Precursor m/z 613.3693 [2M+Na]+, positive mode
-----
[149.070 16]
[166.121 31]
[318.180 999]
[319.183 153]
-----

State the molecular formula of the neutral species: C15H25N3O3. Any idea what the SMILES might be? C(C)c1nc(CNC(=O)NCC2CCCC(C)(C)O2)co1. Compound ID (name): 1-[(6,6-dimethyloxan-2-yl)methyl]-3-[(2-ethyl-1,3-oxazol-4-yl)methyl]urea. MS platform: Bruker timsTOF Pro 2. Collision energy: 60 eV. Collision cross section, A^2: 252.8.
